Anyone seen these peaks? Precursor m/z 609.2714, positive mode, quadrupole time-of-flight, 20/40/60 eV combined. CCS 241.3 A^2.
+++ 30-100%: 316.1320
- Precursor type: [2M+Na]+
- Neutral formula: C11H23N3O4S
